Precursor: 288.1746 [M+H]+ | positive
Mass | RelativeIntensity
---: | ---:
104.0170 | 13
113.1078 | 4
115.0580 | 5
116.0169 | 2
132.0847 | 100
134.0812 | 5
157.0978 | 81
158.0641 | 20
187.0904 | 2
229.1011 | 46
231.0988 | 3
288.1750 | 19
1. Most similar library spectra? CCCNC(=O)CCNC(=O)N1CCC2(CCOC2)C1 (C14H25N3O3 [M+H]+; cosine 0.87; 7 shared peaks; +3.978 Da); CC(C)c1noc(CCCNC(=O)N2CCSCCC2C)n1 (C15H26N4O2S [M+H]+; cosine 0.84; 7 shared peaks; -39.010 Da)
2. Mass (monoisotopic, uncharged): 287.1667
3. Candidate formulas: C11H19F2N7 (+1.1 ppm), C13H25N3O2S (+2.0 ppm), C8H20F3N7O (-2.9 ppm), C10H23F2N3O4 (+5.8 ppm), C14H26NO3P (+8.0 ppm); 12 CHNOPSFCl formulas within 10 ppm
4. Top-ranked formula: C13H25N3O2S
5. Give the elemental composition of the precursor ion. C13H26N3O2S+
6. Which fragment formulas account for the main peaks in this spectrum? 229.1011 C10H17N2O2S+; 158.0641 C7H12NOS+; 157.0978 C7H13N2O2+; 132.0847 C6H14NS+; 115.0580 C6H11S+; 113.1078 C6H13N2+; 104.0170 C3H6NOS+
7. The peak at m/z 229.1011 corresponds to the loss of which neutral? C3H9N
8. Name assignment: 3-[(5-methyl-1,4-thiazepane-4-carbonyl)amino]-N-propylpropanamide
9. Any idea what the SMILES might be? CCCNC(=O)CCNC(=O)N1CCSCCC1C
10. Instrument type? Bruker timsTOF Pro 2
11. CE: 20 eV
12. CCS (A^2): 171.1
